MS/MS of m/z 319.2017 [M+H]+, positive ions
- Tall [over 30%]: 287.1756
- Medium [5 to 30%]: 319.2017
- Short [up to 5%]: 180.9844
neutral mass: 318.1943
candidate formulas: C18H26N2O3 (+0.3 ppm), C13H27ClN6O (+2.9 ppm), C15H27FN2O4 (-3.3 ppm); 9 CHNOPSFCl formulas within 5 ppm
formula: C18H26N2O3
smiles: O=C(CC(C)(C)C)Nc1ccc2c(c1)CCC(=O)N2CCOC
name: N-[1-(2-METHOXYETHYL)-2-OXO-1,2,3,4-TETRAHYDROQUINOLIN-6-YL]-3,3-DIMETHYLBUTANAMIDE
instrument: Orbitrap ID-X
collision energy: NCE 20%
